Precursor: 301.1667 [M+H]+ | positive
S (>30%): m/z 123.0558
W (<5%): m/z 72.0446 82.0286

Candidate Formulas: C13H21FN4O3 (-1.2 ppm), C16H20N4O2 (+2.7 ppm), C15H24O6 (+7.1 ppm), C10H25ClN4O4 (+10.0 ppm); 25 CHNOPSFCl formulas within 10 ppm
Formula: C16H20N4O2
Fragments: 123.0558 C6H7N2O+
Smiles: Cc1ccc(C(=O)N(C)C)cc1NC(=O)c1cnn(C)c1C
Name: N-[5-(dimethylcarbamoyl)-2-methylphenyl]-1,5-dimethyl-1H-pyrazole-4-carboxamide
Instrument: Bruker timsTOF Pro 2
Collision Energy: 60 eV
Ccs: 176.3
